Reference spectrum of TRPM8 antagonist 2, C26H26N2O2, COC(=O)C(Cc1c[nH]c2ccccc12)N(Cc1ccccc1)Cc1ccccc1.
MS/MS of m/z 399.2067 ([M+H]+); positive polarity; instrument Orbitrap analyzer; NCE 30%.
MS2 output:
91.0543: I = 100.0 C7H7+
130.0653: I = 10.8 C9H8N+
160.0760: I = 52.1 C10H10NO+
170.0603: I = 3.4 C11H8NO+
178.0866: I = 8.9 C10H12NO2+
181.1015: I = 21.2 C14H13+
198.1281: I = 41.0 C14H16N+
202.0867: I = 93.6 C12H12NO2+
218.0970: I = 6.8 C16H12N+
220.1126: I = 4.1 C16H14N+
222.1283: I = 9.8 C16H16N+
232.1122: I = 3.3 C17H14N+
250.1232: I = 5.2 C17H16NO+
268.1338: I = 39.5 C17H18NO2+
292.1338: I = 6.2 C19H18NO2+
